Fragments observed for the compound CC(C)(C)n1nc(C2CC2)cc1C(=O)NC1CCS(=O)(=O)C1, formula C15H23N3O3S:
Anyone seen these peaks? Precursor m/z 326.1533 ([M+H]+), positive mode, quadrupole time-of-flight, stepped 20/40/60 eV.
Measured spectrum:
mz | Relative
77.039 | 0.154
134.071 | 0.040
135.056 | 1.000
252.081 | 0.043
270.091 | 0.664
272.089 | 0.044
326.154 | 0.045
